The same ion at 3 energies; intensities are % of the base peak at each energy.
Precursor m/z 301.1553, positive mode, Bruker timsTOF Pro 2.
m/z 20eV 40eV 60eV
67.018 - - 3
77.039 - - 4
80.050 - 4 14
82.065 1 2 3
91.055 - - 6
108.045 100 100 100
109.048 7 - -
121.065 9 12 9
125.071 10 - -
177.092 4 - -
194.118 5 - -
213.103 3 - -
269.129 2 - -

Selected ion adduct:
[M+H]+
From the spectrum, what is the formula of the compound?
C17H20N2O3
Connectivity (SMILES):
COC(=O)C(C)C(NC(=O)c1cc[nH]c1C)c1ccccc1
